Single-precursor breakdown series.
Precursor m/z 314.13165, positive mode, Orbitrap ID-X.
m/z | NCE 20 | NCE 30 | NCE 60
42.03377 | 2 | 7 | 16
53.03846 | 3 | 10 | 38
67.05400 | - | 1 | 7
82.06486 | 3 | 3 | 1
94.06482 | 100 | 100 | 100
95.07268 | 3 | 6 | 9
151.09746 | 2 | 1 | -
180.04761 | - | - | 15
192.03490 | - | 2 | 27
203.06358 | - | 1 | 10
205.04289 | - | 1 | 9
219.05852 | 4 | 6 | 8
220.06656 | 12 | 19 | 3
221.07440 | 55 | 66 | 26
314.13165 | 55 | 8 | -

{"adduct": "[M+H]+", "fragments": "221.07440 C11H13N2OS+, 220.06656 C11H12N2OS+, 203.06358 C11H11N2S+, 192.03490 C9H8N2OS+, 94.06482 C6H8N+, 53.03846 C4H5+", "formula": "C17H19N3OS", "name": "3-(2,5-dimethylpyrrol-1-yl)-2-methyl-5,6,7,8-tetrahydro-[1]benzothiolo[2,3-d]pyrimidin-4-one", "smiles": "C1CCCc2c1sc1nc(C)n(-n3c(C)ccc3C)c(=O)c21"}
